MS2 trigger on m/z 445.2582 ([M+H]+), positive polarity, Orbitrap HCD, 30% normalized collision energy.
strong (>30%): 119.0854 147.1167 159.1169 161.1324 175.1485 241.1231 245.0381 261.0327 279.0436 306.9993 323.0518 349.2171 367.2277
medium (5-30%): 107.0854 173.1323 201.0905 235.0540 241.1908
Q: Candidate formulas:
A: C26H36O6 (-0.6 ppm), C18H38ClFN4O5 (-1.2 ppm), C19H42ClN2O5P (-2.4 ppm); 51 CHNOPSFCl formulas within 5 ppm
Q: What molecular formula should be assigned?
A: C26H36O6
Q: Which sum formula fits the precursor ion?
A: C26H37O6+
Q: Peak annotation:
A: 367.2277 C24H31O3+, 349.2171 C24H29O2+, 241.1231 C16H17O2+, 175.1485 C13H19+, 161.1324 C12H17+, 159.1169 C12H15+, 147.1167 C11H15+, 119.0854 C9H11+
Q: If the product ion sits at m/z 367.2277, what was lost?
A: C2H6O3
Q: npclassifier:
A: Terpenoids / Steroids
Q: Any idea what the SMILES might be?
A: CC(=O)OC1CC2(O)C3CCC4CC(O)CCC4(C)C3CCC2(C)C1c1ccc(=O)oc1
Q: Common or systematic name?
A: Bufotalin
Q: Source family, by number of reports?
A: Bufonidae
